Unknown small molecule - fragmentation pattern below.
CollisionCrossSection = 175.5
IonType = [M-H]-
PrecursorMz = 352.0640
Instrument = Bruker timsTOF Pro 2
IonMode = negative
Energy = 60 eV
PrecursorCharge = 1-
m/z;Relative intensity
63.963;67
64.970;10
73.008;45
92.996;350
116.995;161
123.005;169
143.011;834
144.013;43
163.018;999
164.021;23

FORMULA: C14H15F4NO3S
SMILES: O=C(NCC1CCS(=O)(=O)CC1)c1ccc(F)c(C(F)(F)F)c1
NAME: N-[(1,1-dioxo-1lambda6-thian-4-yl)methyl]-4-fluoro-3-(trifluoromethyl)benzamide
